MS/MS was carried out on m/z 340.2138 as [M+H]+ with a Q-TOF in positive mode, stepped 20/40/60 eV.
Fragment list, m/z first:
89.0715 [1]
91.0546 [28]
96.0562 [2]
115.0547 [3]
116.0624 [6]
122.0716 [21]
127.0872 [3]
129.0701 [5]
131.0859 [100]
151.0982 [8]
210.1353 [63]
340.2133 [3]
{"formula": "C19H25N5O", "smiles": "c1ccc2c(c1)C(N(C)C(=O)CNC1CCc3ncnn3C1)CCC2"}
